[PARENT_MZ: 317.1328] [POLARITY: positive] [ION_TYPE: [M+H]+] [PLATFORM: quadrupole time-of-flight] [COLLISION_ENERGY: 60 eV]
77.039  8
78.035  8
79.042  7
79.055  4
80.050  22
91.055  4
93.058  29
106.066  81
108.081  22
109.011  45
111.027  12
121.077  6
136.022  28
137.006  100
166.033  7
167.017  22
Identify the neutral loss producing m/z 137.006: C10H16N2O
What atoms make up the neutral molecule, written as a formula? C17H20N2O2S
rdbe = 9
Which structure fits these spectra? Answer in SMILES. CCN(C(=O)c1cc2c(s1)CCOC2)C(C)c1cccnc1
Which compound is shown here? N-ethyl-N-[1-(pyridin-3-yl)ethyl]-4H,6H,7H-thieno[3,2-c]pyran-2-carboxamide
